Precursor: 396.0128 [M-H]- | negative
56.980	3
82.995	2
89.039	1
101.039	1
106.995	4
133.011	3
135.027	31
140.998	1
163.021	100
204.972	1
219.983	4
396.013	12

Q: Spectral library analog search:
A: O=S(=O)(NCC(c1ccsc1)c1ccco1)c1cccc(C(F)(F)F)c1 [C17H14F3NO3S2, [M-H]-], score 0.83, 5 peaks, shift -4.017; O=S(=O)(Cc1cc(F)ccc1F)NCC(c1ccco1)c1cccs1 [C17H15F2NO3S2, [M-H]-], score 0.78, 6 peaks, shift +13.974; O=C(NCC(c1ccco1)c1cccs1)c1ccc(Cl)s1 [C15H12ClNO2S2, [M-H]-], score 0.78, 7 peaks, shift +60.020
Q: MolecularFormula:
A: C17H16ClNO4S2
Q: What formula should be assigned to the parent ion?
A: C17H15ClNO4S2-
Q: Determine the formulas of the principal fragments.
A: 219.983 C7H7ClNO3S-, 163.021 C9H7OS-, 135.027 C8H7S-
Q: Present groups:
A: methoxy, sulfonamide, benzene ring, furan, thiophene, aryl chloride
Q: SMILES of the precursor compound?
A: COc1ccc(S(=O)(=O)NCC(c2ccco2)c2cccs2)cc1Cl
Q: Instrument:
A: Orbitrap ID-X
Q: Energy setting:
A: NCE 20/30/60 merged
